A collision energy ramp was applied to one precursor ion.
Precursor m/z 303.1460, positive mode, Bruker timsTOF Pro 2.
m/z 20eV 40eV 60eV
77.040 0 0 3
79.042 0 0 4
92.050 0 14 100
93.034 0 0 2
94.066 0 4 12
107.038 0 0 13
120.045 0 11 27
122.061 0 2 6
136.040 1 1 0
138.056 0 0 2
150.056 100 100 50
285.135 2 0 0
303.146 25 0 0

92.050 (C6H6N+) becomes the base peak at high energy, while 150.056 (C8H8NO2+) holds that role at low energy.
- Note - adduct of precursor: [M+H]+
- What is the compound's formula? C15H18N4O3
- Compound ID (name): N-[(1S,2R,3R)-3-hydroxy-2-(1H-pyrazol-1-yl)cyclobutyl]-2-methoxy-6-methylpyridine-3-carboxamide
- Write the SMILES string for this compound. COc1nc(C)ccc1C(=O)NC1CC(O)C1n1cccn1
